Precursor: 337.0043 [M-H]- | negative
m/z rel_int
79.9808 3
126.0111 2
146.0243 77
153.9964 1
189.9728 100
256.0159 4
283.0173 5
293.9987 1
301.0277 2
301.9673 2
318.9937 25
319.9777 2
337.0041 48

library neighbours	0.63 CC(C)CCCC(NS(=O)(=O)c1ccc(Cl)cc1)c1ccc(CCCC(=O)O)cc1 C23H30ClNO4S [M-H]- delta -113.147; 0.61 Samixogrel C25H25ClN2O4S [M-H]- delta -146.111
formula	C14H11ClN2O4S
class	Organoheterocyclic compounds > Isoindoles and derivatives > Isoindolines
groups	lactam; alcohol; sulfonamide; benzene ring; aryl chloride
smiles	NS(=O)(=O)c1cc(C2(O)NC(=O)c3ccccc32)ccc1Cl
name	chlorthalidone
instrument	Orbitrap ID-X
collision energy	NCE 20
